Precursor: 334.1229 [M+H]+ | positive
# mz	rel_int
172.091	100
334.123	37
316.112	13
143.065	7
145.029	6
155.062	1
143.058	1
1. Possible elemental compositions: C13H26ClF2NS2 (-2.1 ppm), C16H19N3O3S (+2.7 ppm), C15H22Cl2FN3 (-5.6 ppm), C17H20NO4P (+7.9 ppm); 68 CHNOPSFCl formulas within 10 ppm
2. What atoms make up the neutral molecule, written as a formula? C16H19N3O3S
3. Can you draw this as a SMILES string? CC(C)(C)c1nnc(CNC(=O)Cc2ccc(C(=O)O)cc2)s1
4. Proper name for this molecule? 4-({[(5-tert-butyl-1,3,4-thiadiazol-2-yl)methyl]carbamoyl}methyl)benzoic acid
5. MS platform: Bruker timsTOF Pro 2
6. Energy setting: 20 eV
